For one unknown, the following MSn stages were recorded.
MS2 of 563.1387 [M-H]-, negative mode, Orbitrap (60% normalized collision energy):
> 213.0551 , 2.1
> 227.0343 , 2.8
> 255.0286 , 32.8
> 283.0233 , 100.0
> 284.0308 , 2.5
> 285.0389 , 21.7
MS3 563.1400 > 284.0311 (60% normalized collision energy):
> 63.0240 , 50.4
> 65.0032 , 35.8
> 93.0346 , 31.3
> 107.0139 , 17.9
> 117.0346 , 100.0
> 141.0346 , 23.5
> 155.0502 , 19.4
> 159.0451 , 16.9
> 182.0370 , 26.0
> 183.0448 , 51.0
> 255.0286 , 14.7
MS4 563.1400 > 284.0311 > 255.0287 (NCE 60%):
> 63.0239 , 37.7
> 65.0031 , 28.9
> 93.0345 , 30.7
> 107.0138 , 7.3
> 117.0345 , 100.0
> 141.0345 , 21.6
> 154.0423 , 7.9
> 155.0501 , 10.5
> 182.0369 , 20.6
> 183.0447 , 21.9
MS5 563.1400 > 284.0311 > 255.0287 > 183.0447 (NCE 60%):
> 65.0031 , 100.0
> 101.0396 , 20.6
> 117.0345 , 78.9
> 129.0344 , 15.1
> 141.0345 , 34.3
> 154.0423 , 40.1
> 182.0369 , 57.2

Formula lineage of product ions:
C26H27O14- -(C11H19O8)-> C15H8O6- -(CHO)-> C14H7O5-
Neutral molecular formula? C26H28O14. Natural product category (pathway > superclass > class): Shikimates and Phenylpropanoids / Flavonoids. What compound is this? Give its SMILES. c1cc(O)ccc1-c1oc2cc(OC3OC(C)C(O)C(O)C3O)cc(O)c2c(=O)c1OC1OCC(O)C(O)C1O. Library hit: Kaenpferol 3-xyloside 7-rhamnoside. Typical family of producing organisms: Fabaceae.
